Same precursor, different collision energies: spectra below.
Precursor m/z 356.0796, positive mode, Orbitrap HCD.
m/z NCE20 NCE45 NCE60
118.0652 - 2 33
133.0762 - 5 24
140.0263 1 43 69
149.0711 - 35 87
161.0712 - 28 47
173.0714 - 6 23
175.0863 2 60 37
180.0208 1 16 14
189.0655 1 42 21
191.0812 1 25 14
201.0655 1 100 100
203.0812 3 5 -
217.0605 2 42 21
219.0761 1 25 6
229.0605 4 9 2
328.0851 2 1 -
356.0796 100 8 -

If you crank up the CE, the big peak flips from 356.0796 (C18H15ClN3O3+) to 201.0655 (C11H9N2O2+).
1. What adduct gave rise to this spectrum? [M+H]+
2. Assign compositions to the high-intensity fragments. 219.0761 C11H11N2O3+, 217.0605 C11H9N2O3+, 201.0655 C11H9N2O2+, 191.0812 C10H11N2O2+, 189.0655 C10H9N2O2+, 180.0208 C9H7ClNO+, 175.0863 C10H11N2O+, 173.0714 C10H9N2O+
3. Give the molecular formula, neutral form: C18H14ClN3O3
4. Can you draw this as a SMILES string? Cc1cc(C)c2c3c(oc2n1)C(=O)N(c1cccc(Cl)c1)CC(=O)N3
